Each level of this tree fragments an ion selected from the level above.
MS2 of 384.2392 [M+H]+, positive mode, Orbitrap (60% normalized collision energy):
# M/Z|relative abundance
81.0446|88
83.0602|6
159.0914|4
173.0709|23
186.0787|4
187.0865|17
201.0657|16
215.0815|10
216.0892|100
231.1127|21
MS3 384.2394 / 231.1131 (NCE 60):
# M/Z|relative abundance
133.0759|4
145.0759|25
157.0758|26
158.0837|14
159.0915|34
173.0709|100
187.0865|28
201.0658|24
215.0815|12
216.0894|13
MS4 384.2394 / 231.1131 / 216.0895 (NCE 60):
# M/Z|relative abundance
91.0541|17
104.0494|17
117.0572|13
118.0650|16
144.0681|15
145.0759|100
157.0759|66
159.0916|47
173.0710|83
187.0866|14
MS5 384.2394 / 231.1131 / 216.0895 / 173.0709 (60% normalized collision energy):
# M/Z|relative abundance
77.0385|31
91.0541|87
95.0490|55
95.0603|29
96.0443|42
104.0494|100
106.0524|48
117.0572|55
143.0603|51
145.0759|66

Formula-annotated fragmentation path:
C21H30N5O2+, minus C8H15N3 gives C13H15N2O2+, minus CH3 gives C12H12N2O2+, minus C2H3O gives C10H9N2O+
Question: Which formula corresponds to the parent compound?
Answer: C21H29N5O2
Question: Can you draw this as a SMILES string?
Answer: COc1cc(OC)cc(C(NCc2cnn(C(C)(C)C)c2)c2nccn2C)c1
